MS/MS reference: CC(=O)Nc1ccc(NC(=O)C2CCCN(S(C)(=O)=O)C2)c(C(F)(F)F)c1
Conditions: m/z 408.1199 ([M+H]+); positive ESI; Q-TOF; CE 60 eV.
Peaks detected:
>30% | 84.0813 162.0591
5-30% | 83.0733 108.0118 108.0686 177.0634 199.0683
<5% | 82.0655
CCS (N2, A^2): 188.2
